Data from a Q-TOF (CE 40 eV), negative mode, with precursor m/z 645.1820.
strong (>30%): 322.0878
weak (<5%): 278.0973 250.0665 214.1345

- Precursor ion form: [2M-H]-
- Which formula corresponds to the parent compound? C14H17N3O4S
